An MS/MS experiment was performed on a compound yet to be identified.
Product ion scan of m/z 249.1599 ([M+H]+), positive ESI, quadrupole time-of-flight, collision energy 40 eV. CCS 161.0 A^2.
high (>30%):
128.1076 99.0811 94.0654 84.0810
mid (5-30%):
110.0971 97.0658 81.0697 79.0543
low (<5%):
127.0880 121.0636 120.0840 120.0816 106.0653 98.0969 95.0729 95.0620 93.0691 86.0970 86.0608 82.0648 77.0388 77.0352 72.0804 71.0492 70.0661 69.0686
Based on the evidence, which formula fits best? C14H20N2O2. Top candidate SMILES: CC(NCC(=O)Nc1ccccc1)C1CCCO1.
